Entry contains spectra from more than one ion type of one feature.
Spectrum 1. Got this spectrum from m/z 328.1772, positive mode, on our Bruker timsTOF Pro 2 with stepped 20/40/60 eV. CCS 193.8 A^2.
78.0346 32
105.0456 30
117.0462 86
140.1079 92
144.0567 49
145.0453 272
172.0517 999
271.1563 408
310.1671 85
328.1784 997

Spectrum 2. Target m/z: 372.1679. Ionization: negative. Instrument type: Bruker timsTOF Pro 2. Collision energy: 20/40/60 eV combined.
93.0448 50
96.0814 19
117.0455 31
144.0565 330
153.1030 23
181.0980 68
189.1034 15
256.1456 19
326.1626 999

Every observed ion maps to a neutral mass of 327.1699 from 328.1772 as [M+H]+, 327.1697 from 372.1679 as [M+HCOO]-.
Identify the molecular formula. C17H21N5O2. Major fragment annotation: from the [M+HCOO]- precursor, 326.1626 C17H20N5O2-, 181.0980 C9H13N2O2-, 144.0565 C8H6N3-. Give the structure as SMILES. C(C)C1(CC)CNC(=O)C1NC(=O)c1cnn(-c2cccnc2)c1.
